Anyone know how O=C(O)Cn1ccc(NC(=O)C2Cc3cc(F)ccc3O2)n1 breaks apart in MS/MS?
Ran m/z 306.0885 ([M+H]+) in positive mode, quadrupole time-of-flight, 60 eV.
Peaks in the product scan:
dominant, > 30 %: 109.046 [C7H6F+]
intermediate, 5–30 %: 83.030 [C5H4F+] / 96.057 / 122.036
minor, ≤ 5 %: 79.031 / 95.027 / 101.040 / 137.041 [C8H6FO+] / 152.046
